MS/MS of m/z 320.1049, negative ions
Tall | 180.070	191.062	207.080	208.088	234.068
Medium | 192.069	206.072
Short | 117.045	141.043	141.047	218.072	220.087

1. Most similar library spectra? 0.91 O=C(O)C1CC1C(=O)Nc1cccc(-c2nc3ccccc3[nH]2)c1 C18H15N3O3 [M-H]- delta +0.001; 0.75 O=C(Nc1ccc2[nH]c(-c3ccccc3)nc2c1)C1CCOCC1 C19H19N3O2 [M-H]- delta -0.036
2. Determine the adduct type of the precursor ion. [M-H]-
3. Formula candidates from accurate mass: C18H15N3O3 (+2.6 ppm), C9H22Cl2FN5O2 (-4.0 ppm), C15H19ClF3NO (+4.5 ppm); 52 CHNOPSFCl formulas within 10 ppm
4. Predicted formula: C18H15N3O3
5. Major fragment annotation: 234.068 C14H8N3O-; 208.088 C13H10N3-; 191.062 C13H7N2-
6. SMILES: O=C(O)C1(C(=O)Nc2cccc(-c3nc4ccccc4[nH]3)c2)CC1
7. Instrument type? Bruker timsTOF Pro 2
8. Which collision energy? 60 eV
9. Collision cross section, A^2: 184.5
